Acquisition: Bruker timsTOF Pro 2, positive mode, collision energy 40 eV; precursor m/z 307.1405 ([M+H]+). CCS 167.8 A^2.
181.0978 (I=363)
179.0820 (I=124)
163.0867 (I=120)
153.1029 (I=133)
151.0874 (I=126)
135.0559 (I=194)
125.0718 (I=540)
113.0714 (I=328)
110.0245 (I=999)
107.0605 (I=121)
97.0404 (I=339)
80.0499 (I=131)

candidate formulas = C14H18N4O4 (+1.4 ppm), C17H17F3N2 (-3.8 ppm), C10H22F3N2O3P (+4.0 ppm); 28 CHNOPSFCl formulas within 10 ppm
formula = C14H18N4O4
fragments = 181.0978 C9H13N2O2+, 125.0718 C6H9N2O+, 113.0714 C5H9N2O+, 110.0245 C5H4NO2+, 97.0404 C4H5N2O+
smiles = c1(C(=O)NC2COCC2Oc2cnn(CC)c2)nocc1C
